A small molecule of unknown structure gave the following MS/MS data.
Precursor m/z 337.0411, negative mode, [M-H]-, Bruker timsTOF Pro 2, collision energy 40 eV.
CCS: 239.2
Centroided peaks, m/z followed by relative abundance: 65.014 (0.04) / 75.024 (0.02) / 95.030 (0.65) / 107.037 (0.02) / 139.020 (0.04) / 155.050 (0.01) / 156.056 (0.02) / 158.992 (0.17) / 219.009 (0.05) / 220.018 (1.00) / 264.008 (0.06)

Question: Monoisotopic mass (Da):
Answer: 338.0485
Question: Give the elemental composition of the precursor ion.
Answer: C13H10FN4O4S-
Question: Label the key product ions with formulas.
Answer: 264.008 C10H6N3O4S-; 220.018 C9H6N3O2S-; 158.992 C6H4FO2S-; 139.020 C7H4FO2-; 95.030 C6H4F-; 65.014 C3HN2-
Question: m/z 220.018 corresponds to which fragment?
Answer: C9H6N3O2S-
Question: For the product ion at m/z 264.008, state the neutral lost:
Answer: C3H4FN
Question: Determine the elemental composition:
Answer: C13H11FN4O4S
Question: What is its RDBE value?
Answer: 10
Question: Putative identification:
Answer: 4-{[1-(2-cyanoethyl)-1H-pyrazol-3-yl]sulfamoyl}-3-fluorobenzoic acid
Question: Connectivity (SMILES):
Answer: N#CCCn1ccc(NS(=O)(=O)c2ccc(C(=O)O)cc2F)n1
